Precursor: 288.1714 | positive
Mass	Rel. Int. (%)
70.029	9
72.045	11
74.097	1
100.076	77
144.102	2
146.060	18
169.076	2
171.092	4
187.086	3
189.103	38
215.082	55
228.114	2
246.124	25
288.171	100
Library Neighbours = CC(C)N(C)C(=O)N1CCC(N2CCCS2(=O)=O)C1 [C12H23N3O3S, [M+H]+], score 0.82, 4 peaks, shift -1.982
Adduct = [M+H]+
Formula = C16H21N3O2
Groups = nitrile, urea, benzene ring, morpholine
Smiles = CC(C)N(C)C(=O)N1CCOC(c2cccc(C#N)c2)C1
Instrument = Bruker timsTOF Pro 2
Collision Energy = 20 eV
Ccs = 171.4
